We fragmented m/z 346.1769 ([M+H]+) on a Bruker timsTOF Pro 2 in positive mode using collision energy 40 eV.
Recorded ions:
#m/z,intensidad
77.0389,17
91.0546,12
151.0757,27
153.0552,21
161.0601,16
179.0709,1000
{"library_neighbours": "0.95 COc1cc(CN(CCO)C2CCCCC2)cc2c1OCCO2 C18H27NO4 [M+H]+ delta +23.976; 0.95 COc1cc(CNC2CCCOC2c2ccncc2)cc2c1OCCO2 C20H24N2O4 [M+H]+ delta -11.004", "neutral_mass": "345.1689", "formula": "C18H23N3O4", "fragments": "179.0709 C10H11O3+", "smiles": "c12c(OC)cc(CN3CC(OC)CC3c3ncc[nH]3)cc1OCCO2"}
